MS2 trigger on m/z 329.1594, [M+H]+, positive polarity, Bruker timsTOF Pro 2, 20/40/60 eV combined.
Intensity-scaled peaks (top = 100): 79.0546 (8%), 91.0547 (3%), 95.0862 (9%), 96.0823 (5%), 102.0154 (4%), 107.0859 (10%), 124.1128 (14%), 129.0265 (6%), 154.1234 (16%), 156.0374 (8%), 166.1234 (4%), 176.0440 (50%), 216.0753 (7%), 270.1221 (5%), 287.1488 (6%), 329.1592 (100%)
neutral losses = C2H2O (ketene) to 287.1488
formula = C15H19F3N4O
smiles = C(F)(F)(F)c1ccnc(N2CCCC2C2CCCN2C(C)=O)n1
